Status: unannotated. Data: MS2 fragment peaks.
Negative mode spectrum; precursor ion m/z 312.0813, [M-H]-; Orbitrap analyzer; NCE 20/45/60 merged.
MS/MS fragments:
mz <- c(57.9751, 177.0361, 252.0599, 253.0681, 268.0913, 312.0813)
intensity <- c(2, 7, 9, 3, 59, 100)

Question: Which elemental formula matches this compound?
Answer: C16H15N3O2S
Question: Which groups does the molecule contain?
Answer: carboxylic acid; aniline nitrogen; benzene ring; thiophene; pyrimidine
Question: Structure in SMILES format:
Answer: c1cc(Nc2nc(C)nc3sc(C)c(C)c23)ccc1C(=O)O
